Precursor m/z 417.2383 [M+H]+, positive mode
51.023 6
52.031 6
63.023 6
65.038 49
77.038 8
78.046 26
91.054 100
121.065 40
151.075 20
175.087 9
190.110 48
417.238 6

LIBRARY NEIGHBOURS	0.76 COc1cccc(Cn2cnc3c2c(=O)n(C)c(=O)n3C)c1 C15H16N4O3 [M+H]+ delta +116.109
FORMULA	C23H32N2O5
FRAGMENTS	190.110 C11H14N2O+; 121.065 C8H9O+; 91.054 C7H7+; 78.046 C6H6+; 65.038 C5H5+
SMILES	COc1ccc(OC)c(COCC(O)CN2CCN(c3ccccc3OC)CC2)c1
INSTRUMENT	Orbitrap ID-X, MSn scans merged into one pseudo-MS2
COLLISION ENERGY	NCE 20/30/40/60 merged
